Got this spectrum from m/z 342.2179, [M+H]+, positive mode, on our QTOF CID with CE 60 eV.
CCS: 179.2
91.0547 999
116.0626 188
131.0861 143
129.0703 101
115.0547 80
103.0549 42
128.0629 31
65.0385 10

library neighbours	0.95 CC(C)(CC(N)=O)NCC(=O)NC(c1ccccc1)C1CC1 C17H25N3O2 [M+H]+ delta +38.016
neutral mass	341.2103
formula	C20H27N3O2
fragments	131.0861 C10H11+; 116.0626 C9H8+; 91.0547 C7H7+
smiles	O=C(NC(c1ccccc1)C1CC1)N1CCCN(C(=O)C2CC2)CC1
